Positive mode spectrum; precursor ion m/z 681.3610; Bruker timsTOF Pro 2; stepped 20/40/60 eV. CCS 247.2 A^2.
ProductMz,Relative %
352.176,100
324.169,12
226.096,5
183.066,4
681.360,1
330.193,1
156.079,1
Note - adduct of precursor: [2M+Na]+
Identify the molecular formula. C17H23N5O2
Which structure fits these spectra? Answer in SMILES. CN(Cc1nnn(CC2(O)CCCCC2)n1)C(=O)c1ccccc1
